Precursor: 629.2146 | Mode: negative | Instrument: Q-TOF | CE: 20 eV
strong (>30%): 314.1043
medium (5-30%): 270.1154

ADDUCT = [2M-H]-
FORMULA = C17H17NO5
SMILES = CC1(C)CC(NC(=O)c2ccc(C(=O)O)o2)c2ccccc2O1
